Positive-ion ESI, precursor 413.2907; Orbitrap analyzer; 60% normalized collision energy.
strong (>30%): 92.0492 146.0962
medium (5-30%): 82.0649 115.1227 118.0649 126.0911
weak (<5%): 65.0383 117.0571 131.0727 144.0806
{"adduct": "[M+H]+", "fragments": "146.0962 C10H12N+, 115.1227 C6H15N2+, 92.0492 C6H6N+", "formula": "C24H36N4O2", "groups": "amide; tertiary amine; pyridine; piperidine; piperazine", "smiles": "C1CC(CC(=O)N2CCN(CC)CC2)CCN1C(=O)C1(c2cccnc2)CCCC1"}
